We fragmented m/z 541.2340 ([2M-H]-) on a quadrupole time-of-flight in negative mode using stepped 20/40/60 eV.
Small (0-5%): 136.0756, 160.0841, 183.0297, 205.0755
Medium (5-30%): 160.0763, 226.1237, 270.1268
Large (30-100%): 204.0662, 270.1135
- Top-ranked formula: C16H17NO3
- Structure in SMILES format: O=C(O)c1cccc(CNC(=O)C2CC3C=CC2C3)c1
- Name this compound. 3-[({bicyclo[2.2.1]hept-5-en-2-yl}formamido)methyl]benzoic acid
